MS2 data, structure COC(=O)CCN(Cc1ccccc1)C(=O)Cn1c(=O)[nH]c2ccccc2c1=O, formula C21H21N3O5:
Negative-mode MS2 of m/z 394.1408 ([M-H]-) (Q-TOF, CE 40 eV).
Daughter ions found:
high: 157.0405 [C9H5N2O-] / 175.0510 [C9H7N2O2-] / 199.0388 [C12H7O3-] / 264.1139 [C16H14N3O-] / 290.0935 [C17H12N3O2-] / 308.1037 [C17H14N3O3-]. mid: 189.0669 / 201.0309 [C10H5N2O3-].
